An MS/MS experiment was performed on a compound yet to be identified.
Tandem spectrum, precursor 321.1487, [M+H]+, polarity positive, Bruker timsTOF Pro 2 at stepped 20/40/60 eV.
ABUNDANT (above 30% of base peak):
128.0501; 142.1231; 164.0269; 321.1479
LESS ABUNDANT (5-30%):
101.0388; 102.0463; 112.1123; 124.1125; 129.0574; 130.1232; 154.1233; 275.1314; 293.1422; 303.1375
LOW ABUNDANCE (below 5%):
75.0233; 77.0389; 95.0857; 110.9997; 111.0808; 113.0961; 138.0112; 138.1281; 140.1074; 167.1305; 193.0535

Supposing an [M+H]+ ion, M works out to 321.1487 - 1.0073 = 320.1414 Da.
My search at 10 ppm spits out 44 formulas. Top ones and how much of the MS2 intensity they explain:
C12H22FN4O3P +0.2 ppm, 90%
C11H18F2N6O3 +1.8 ppm, 84%
C16H21ClN4O +3.2 ppm, 100%
C14H17FN6O2 +5.4 ppm, 99%
C16H21ClN4O explains the most fragment signal, so it is taken as the formula (+3.2 ppm, 8 rings plus double bonds).
What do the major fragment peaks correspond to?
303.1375 C16H20ClN4+, loss of water (H2O)
142.1231 C8H16NO+, loss of C8H6ClN3
130.1232 C7H16NO+, loss of C9H6ClN3
124.1125 C8H14N+, loss of C8H8ClN3O
112.1123 C7H14N+, loss of C9H8ClN3O
Substructures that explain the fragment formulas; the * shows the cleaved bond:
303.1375 *CC1(CC)CCCN1Cc1cn(-c2ccc(Cl)cc2)nn1
142.1231 *CN1CCCC1(CC)CO
130.1232 *N1CCCC1(CC)CO
124.1125 *CN1CCCC1(C*)CC
Assigned: (1-{[1-(4-chlorophenyl)-1H-1,2,3-triazol-4-yl]methyl}-2-ethylpyrrolidin-2-yl)methanol / C16H21ClN4O / c1(Cl)ccc(-n2cc(CN3CCCC3(CC)CO)nn2)cc1
